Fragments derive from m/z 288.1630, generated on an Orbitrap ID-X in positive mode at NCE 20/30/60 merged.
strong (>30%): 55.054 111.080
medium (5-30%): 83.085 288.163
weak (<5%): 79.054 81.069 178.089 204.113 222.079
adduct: [M+H]+
formula: C14H25NO3S
smiles: CCCC1(C(=O)N2CCCC(S(C)(=O)=O)CC2)CC1
